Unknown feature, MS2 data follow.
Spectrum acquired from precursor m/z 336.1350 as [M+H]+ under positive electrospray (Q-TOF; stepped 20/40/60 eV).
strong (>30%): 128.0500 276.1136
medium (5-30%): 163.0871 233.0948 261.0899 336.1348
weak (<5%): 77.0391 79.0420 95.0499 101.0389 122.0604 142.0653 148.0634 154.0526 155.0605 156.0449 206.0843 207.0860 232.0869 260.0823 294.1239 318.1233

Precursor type [M+H]+; M(neutral) = 336.1350 - 1.0073 = 335.1277 Da.
How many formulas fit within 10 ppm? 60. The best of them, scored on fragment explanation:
C19H17N3O3 +2.2 ppm, 97%
C13H18N7O2P +5.3 ppm, 92%
C19H17F4N -5.9 ppm, 84%
With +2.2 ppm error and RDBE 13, C19H17N3O3 fits the fragments better than the alternatives.
Breaking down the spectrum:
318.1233 C19H16N3O2+, loss of water (H2O)
276.1136 C17H14N3O+, loss of C2H4O2
232.0869 C15H10N3+, loss of C4H8O3
163.0871 C9H11N2O+, loss of C10H7NO2
155.0605 C10H7N2+, loss of C9H11NO3
148.0634 C8H8N2O+, loss of C11H10NO2
128.0500 C9H6N+, loss of C10H12N2O3
These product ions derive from COc1ccc(NC(C)=O)c(NC(=O)c2nccc3ccccc23)c1, molecular formula C19H17N3O3.
